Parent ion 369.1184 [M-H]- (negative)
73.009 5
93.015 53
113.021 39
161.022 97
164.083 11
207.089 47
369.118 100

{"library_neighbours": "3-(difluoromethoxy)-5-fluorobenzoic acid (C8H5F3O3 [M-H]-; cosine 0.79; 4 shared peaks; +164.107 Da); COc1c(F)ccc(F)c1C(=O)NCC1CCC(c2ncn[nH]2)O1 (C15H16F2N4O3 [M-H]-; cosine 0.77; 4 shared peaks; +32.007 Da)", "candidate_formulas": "C16H17F3N4O3 (+1.1 ppm), C12H21F6N2O2P (+3.2 ppm), C21H22O4S (+4.9 ppm), C12H21F3N6S2 (+9.6 ppm); 113 CHNOPSFCl formulas within 10 ppm", "formula": "C16H17F3N4O3", "fragments": "207.089 C9H11N4O2-; 164.083 C8H10N3O-; 161.022 C7H4F3O-; 113.021 C6H3F2-; 93.015 C6H2F-", "smiles": "COCc1nc2n(n1)CC(NC(=O)c1cc(OC(F)F)ccc1F)CC2", "instrument": "Bruker timsTOF Pro 2", "collision_energy": "stepped 20/40/60 eV", "ccs": "188.9"}
